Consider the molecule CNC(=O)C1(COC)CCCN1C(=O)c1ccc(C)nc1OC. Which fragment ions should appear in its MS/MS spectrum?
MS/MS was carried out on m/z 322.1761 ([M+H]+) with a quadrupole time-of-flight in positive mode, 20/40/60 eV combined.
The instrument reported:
+++, >30%	150.056 [C8H8NO2+]
++, 5-30%	92.050 [C6H6N+], 114.092 [C6H12NO+], 120.045 [C7H6NO+], 136.040 [C7H6NO2+], 249.124 [C13H17N2O3+], 263.140 [C14H19N2O3+], 290.151 [C15H20N3O3+], 322.176 [C16H24N3O4+]
+, <5%	291.140
Collision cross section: 174.4
